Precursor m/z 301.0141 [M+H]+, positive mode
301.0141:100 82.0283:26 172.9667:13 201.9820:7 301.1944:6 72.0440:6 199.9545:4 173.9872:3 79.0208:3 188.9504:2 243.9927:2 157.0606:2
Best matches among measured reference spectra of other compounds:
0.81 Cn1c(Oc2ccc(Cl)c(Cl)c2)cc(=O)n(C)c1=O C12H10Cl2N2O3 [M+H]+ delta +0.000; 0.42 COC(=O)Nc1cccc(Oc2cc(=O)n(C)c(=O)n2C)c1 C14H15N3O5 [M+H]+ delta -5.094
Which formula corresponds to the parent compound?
C12H10Cl2N2O3
Enter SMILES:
Cn1c(Oc2cccc(Cl)c2Cl)cc(=O)n(C)c1=O
MS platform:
Orbitrap ID-X
Which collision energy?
stepped or merged NCE 20/60
